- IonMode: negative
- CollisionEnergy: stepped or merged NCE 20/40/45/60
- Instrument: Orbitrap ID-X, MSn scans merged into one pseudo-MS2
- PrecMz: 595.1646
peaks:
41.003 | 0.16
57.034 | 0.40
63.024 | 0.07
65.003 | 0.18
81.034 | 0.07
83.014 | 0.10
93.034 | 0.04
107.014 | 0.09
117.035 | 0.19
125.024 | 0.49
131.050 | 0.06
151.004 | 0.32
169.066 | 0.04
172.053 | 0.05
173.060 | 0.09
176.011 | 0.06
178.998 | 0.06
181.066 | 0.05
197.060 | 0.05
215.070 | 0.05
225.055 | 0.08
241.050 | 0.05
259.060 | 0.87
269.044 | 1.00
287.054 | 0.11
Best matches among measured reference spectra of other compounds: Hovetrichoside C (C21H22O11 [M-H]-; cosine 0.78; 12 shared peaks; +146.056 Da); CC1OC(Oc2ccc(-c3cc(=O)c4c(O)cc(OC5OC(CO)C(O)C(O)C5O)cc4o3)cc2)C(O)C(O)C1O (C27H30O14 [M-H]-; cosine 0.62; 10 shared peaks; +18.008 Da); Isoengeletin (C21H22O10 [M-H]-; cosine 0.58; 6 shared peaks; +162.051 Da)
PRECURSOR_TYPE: [M-H]-
Formula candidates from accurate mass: C19H36Cl2F5N4O5P (-0.3 ppm), C28H30ClF4N4O2P (-2.1 ppm), C21H34Cl2N8O6S (+3.3 ppm), C27H32O15 (-3.8 ppm), C23H24F4N10O3S (+4.9 ppm); 429 CHNOPSFCl formulas within 5 ppm
Provide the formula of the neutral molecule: C27H32O15
For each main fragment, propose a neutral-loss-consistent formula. 269.044 C15H9O5-, 259.060 C14H11O5-, 125.024 C6H5O3-
Structure, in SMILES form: CC1OC(OCC2OC(Oc3cc(O)cc4c3C(=O)C(O)(Cc3ccc(O)cc3)O4)C(O)C(O)C2O)C(O)C(O)C1O
